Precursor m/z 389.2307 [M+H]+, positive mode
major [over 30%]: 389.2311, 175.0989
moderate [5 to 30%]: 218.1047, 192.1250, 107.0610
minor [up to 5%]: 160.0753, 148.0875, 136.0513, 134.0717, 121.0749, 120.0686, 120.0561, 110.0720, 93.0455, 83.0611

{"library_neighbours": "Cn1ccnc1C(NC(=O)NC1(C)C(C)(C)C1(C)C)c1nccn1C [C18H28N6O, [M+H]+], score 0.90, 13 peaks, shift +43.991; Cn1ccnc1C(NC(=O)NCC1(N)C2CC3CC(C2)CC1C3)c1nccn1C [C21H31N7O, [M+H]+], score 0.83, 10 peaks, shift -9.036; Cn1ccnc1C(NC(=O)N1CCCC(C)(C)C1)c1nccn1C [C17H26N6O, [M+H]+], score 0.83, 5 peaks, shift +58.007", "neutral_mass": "388.2223", "candidate_formulas": "C18H33ClN4O3 (-1.8 ppm), C19H28N6O3 (+2.9 ppm), C15H34ClFN4O4 (-4.7 ppm), C21H37ClO2S (+8.1 ppm); 61 CHNOPSFCl formulas within 10 ppm", "formula": "C19H28N6O3", "fragments": "218.1047 C10H12N5O+; 192.1250 C9H14N5+; 175.0989 C9H11N4+; 110.0720 C5H8N3+", "smiles": "C(=O)(NC(c1nccn1C)c1nccn1C)NC(C)C1CC(C(=O)O)C1(C)C", "instrument": "Bruker timsTOF Pro 2", "collision_energy": "20/40/60 eV combined", "ccs": "190.0"}
